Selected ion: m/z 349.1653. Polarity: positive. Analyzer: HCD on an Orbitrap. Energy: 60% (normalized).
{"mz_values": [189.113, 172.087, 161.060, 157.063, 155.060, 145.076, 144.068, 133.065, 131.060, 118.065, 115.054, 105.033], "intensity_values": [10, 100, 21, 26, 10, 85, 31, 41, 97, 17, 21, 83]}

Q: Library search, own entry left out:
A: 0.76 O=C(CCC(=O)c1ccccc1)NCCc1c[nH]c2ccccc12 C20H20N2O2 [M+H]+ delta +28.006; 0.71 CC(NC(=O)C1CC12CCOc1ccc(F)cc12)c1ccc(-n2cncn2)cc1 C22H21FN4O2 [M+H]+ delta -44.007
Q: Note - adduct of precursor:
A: [M+H]+
Q: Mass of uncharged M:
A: 348.1586
Q: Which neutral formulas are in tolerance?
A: C20H20N4O2 (-1.7 ppm), C13H25F4N2O2P (-2.7 ppm), C14H26Cl2N6 (-4.5 ppm); 30 CHNOPSFCl formulas within 5 ppm
Q: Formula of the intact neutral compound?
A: C20H20N4O2
Q: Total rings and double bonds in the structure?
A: 13
Q: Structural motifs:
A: amide; ketone; benzene ring; pyridine; pyrazole
Q: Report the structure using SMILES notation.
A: Cn1cc(-c2ncccc2CNC(=O)CCC(=O)c2ccccc2)cn1
